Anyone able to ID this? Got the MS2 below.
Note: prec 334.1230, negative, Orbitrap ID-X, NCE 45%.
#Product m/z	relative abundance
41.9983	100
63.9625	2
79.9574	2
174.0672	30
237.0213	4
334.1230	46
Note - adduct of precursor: [M-H]-
The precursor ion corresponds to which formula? C16H20N3O3S-
Annotation, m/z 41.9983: CNO-
Which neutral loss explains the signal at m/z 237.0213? C7H13
Substructure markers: 41.9983 = cyanate
Write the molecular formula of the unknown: C16H21N3O3S
Annotated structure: Cn1cnc2cc(C(=O)NS(=O)(=O)CC3CCCCC3)ccc21
